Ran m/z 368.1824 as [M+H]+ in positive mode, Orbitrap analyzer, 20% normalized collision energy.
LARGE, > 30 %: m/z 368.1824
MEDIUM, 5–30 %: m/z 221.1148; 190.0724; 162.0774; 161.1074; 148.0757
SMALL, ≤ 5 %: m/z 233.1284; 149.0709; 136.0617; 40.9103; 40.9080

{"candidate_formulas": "C18H29N3OS2 (-0.2 ppm), C10H22F5N7O2 (-1.1 ppm), C18H21N7O2 (-1.5 ppm), C17H25N3O6 (+2.1 ppm), C20H30ClNOS (+4.0 ppm); 30 CHNOPSFCl formulas within 5 ppm", "formula": "C18H21N7O2", "precursor_ion": "C18H22N7O2+", "fragments": "162.0774 C7H8N5+, 161.1074 C10H13N2+, 148.0757 C9H10NO+", "smiles": "CC(C(=O)N(C)C1CCOC1c1cccnc1)n1cnc2c(N)ncnc21"}
